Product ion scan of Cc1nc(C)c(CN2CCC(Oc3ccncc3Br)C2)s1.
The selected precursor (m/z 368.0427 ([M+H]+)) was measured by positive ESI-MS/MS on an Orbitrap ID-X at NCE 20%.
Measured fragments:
126.0367 100
243.0126 9
195.0946 6
70.0647 5
173.9546 4
